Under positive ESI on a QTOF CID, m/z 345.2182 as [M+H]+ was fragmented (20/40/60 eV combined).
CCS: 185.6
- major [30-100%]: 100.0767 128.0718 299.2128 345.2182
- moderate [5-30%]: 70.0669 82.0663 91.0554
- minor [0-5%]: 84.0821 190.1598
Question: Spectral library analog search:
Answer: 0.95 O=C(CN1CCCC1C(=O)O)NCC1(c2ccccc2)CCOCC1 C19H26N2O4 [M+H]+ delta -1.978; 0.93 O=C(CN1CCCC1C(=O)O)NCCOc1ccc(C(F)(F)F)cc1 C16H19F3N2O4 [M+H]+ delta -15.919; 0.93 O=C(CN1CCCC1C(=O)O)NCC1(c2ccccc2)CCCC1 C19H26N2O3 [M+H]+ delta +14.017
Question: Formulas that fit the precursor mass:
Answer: C12H30ClFN6O2 (+1.9 ppm), C19H33ClO3 (-2.6 ppm), C20H28N2O3 (+2.7 ppm), C15H29ClN6O (+5.2 ppm), C25H28O (-9.0 ppm); 27 CHNOPSFCl formulas within 10 ppm
Question: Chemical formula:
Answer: C20H28N2O3
Question: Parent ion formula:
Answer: C20H29N2O3+
Question: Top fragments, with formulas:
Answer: 299.2128 C19H27N2O+; 190.1598 C13H20N+; 128.0718 C6H10NO2+; 100.0767 C5H10NO+; 91.0554 C7H7+; 82.0663 C5H8N+; 70.0669 C4H8N+
Question: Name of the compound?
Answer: 1-({[(1-phenylcyclohexyl)methyl]carbamoyl}methyl)pyrrolidine-2-carboxylic acid
Question: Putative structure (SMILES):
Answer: C1CCN(CC(=O)NCC2(c3ccccc3)CCCCC2)C1C(=O)O
